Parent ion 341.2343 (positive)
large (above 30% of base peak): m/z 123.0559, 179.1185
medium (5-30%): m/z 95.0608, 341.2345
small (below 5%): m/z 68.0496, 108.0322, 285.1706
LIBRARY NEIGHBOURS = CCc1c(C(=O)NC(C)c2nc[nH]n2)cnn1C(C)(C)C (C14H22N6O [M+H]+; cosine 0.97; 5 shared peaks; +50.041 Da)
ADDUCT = [M+H]+
CANDIDATE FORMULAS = C20H28N4O (+2.1 ppm), C16H33FO6 (+2.7 ppm), C18H33N2O2P (-2.8 ppm), C16H34ClFN2O2 (-6.6 ppm), C14H33ClN4O3 (+8.5 ppm); 20 CHNOPSFCl formulas within 10 ppm
FORMULA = C20H28N4O
PRECURSOR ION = C20H29N4O+
GROUPS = amide, aniline nitrogen, benzene ring, pyrrolidine, pyrazole
SMILES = CCc1c(C(=O)N2CCC(Nc3ccccc3)C2)cnn1C(C)(C)C
INSTRUMENT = Bruker timsTOF Pro 2
COLLISION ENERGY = stepped 20/40/60 eV
CCS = 186.6
